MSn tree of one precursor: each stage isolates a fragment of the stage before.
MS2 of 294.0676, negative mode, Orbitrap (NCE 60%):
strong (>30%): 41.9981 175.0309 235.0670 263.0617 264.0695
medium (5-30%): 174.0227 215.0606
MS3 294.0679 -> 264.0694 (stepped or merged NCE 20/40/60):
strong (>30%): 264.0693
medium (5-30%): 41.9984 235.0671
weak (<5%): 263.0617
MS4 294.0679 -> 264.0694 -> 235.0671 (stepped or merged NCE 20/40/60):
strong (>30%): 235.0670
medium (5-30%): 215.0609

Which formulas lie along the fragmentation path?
C16H9FN3O2- -(NO)-> C16H9FN2O- -(CHO)-> C15H8FN2-
Adduct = [M-H]-
Formula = C16H10FN3O2
Smiles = O=Nc1c(-c2c(O)[nH]c3ccc(F)cc23)[nH]c2ccccc12
Name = 5'-fluoroindirubinoxime
